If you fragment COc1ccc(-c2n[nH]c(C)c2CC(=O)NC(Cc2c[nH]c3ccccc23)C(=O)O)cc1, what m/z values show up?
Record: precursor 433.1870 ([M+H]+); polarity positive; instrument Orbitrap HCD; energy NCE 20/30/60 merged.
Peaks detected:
159.0916 11 C10H11N2+
160.0755 20 C10H10NO+
186.0786 17 C11H10N2O+
188.0706 14 C11H10NO2+
201.1021 100 C12H13N2O+
229.0971 45 C13H13N2O2+
387.1816 8 C23H23N4O2+
433.1869 20 C24H25N4O4+
